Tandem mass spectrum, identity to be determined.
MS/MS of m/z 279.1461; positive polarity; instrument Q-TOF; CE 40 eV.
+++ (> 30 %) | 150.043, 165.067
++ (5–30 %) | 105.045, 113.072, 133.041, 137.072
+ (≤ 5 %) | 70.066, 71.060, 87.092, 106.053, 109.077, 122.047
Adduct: [M+H]+
Neutral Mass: 278.1379
Precursor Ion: C13H19N4O3+
Fragments: 165.067 C8H9N2O2+; 150.043 C7H6N2O2+; 137.072 C7H9N2O+; 113.072 C5H9N2O+; 105.045 C6H5N2+
Formula: C13H18N4O3
Rdbe: 7
Groups: lactam, methoxy, urea, pyridine, piperazine
Smiles: C(=O)(Nc1cc(C)cnc1OC)N1CCNC(=O)C1C
